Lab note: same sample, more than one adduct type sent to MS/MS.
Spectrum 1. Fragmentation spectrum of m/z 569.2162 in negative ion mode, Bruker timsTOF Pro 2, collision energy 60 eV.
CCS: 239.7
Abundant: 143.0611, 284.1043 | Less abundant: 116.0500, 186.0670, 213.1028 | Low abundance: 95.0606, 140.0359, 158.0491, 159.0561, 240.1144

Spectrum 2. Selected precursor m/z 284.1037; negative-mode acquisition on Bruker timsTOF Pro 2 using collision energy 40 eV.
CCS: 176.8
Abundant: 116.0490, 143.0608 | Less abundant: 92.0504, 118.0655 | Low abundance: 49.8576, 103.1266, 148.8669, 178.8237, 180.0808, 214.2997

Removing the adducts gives 285.1117 from 569.2162 as [2M-H]-; 285.1110 from 284.1037 as [M-H]-.
FORMULA: C15H15N3O3
FRAGMENTS: from the [M-H]- precursor, 143.0608 C9H7N2-
SMILES: C(=O)(O)C1CC(NC(=O)c2cnn(-c3ccccc3)c2)C1
